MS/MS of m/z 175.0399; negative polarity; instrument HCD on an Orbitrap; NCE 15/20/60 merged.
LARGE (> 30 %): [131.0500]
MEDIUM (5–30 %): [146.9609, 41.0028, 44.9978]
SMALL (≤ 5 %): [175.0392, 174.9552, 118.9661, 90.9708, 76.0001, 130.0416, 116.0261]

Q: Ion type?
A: [M-H]-
Q: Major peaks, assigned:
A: 131.0500 C9H7O-, 44.9978 CHO2-
Q: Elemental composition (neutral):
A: C10H8O3
Q: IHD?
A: 7
Q: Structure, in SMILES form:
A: Cc1cccc2cc(C(=O)O)oc12
